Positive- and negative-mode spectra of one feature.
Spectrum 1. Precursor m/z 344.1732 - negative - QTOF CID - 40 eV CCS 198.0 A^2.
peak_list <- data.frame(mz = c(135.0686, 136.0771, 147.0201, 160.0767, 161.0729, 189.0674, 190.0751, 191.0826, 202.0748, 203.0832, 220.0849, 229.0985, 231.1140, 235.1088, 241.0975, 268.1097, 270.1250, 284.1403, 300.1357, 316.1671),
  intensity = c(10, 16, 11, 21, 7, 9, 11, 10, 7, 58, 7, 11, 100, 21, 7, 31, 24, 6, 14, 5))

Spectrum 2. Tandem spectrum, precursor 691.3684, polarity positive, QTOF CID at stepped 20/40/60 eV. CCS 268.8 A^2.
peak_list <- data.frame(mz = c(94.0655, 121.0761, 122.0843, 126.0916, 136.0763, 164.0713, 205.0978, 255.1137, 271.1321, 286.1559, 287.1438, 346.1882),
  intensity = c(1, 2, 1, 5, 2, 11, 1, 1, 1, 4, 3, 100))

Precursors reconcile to 345.1805 from 344.1732 as [M-H]-; 345.1806 from 691.3684 as [2M+H]+.
{"formula": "C17H23N5O3", "fragments": "from the [M-H]- precursor, 235.1088 C12H15N2O3-; 231.1140 C13H15N2O2-; 203.0832 C11H11N2O2-; 160.0767 C10H10NO-; 136.0771 C8H10NO-", "smiles": "COC1CN(C(=O)c2cc(O)nc(C(C)C)c2)CC1c1cn(C)nn1"}
